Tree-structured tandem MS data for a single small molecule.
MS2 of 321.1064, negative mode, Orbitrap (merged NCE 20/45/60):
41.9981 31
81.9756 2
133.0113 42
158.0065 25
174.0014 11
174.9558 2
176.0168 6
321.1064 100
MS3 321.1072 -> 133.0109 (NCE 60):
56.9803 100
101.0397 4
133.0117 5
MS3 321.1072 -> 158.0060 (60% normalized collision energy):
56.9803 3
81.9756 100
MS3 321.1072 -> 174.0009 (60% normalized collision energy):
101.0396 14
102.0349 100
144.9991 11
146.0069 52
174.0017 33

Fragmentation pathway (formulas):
C19H17N2OS- -(C11H12N2O)-> C8H5S-
C19H17N2OS- -(C10H13NO)-> C9H4NS-
C19H17N2OS- -(C10H13N)-> C9H4NOS-
1. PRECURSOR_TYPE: [M-H]-
2. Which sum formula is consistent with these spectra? C19H18N2OS
3. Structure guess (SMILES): Cc1cc(C)c(C=NNC(=O)c2csc3ccccc23)c(C)c1
